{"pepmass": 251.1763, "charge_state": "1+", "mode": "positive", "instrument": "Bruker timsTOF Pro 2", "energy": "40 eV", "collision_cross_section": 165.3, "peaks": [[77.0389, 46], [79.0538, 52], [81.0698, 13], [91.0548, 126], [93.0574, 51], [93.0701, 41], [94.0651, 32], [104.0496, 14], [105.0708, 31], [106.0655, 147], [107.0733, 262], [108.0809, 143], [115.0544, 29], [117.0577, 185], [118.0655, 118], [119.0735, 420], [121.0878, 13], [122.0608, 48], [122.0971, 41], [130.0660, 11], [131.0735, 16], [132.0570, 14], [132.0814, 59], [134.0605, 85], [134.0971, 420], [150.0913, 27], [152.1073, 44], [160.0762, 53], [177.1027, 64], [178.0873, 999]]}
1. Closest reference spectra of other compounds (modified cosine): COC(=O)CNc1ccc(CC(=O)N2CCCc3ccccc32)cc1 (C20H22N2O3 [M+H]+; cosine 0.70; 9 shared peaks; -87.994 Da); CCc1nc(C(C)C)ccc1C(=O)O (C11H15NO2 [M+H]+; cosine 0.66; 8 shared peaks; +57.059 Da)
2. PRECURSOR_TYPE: [M+H]+
3. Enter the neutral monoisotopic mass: 250.1681
4. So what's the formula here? C14H22N2O2
5. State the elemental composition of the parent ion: C14H23N2O2+
6. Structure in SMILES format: CCC(C)NC(=O)c1ccc(NCCO)c(C)c1
7. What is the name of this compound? N-(butan-2-yl)-4-[(2-hydroxyethyl)amino]-3-methylbenzamide
